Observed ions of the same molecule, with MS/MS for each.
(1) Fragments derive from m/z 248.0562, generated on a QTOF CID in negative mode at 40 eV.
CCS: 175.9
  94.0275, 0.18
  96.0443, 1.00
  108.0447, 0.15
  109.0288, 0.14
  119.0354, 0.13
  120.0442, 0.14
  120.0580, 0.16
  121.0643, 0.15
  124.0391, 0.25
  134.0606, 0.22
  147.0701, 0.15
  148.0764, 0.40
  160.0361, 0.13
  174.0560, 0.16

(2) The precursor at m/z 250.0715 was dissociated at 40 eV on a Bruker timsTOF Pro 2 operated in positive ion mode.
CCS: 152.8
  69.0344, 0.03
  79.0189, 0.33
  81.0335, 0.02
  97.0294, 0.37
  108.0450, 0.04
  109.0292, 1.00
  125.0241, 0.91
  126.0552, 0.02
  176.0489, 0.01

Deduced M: 249.0635 from 248.0562 as [M-H]-, 249.0642 from 250.0715 as [M+H]+.
1. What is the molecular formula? C12H11NO5
2. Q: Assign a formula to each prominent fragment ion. from the [M+H]+ precursor, 125.0241 C6H5O3+; 109.0292 C6H5O2+; 108.0450 C6H6NO+; 97.0294 C5H5O2+; 79.0189 C5H3O+
3. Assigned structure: Cc1occc1C(=O)NCc1ccc(C(=O)O)o1
